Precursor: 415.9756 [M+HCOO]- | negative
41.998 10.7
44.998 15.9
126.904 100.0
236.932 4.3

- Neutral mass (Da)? 370.9778
- Identify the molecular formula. C9H11FIN3O4
- Annotate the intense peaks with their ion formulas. 236.932 C5H3FIN2-; 126.904 I-; 41.998 CNO-
- Diagnostic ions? 126.904 = iodide; 41.998 = cyanate
- What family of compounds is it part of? Pyrimidine nucleosides / Pyrimidine 2-deoxyribonucleosides
- What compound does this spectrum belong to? Fiacitabine
- In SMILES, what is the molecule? c1c(I)c(N)nc(=O)n1C1OC(CO)C(O)C1F
- MS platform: Orbitrap ID-X
- Which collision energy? NCE 60
